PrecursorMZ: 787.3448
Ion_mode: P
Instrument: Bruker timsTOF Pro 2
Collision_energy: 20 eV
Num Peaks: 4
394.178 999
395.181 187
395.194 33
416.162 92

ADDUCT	[2M+H]+
FORMULA	C22H23N3O4
